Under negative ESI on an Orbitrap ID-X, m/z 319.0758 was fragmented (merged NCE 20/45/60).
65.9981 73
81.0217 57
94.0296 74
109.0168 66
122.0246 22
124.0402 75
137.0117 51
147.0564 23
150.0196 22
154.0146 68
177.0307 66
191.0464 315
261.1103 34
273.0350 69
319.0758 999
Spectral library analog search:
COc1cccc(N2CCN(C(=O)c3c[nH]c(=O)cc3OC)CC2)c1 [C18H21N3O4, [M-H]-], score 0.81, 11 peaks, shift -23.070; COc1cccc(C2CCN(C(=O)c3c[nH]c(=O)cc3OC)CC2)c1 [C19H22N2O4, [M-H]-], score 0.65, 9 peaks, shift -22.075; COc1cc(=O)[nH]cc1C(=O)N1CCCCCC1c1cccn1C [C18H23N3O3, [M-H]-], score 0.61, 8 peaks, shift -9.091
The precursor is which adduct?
[M-H]-
Formulas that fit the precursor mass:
C15H16N2O4S (0.0 ppm), C10H14ClF5N4 (+1.1 ppm), C10H17ClN6O2S (+2.7 ppm), C9H22Cl2N4O2S (-3.0 ppm); 40 CHNOPSFCl formulas within 5 ppm
Molecular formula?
C15H16N2O4S
What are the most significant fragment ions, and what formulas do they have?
273.0350 C13H9N2O3S-; 191.0464 C9H7N2O3-; 124.0402 C6H6NO2-; 94.0296 C5H4NO-; 65.9981 C3NO-
Total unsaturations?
9
What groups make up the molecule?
amide; methoxy; pyridine; morpholine; thiophene
What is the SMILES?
O(C)c1cc(=O)[nH]cc1C(=O)N1CCOC(c2ccsc2)C1
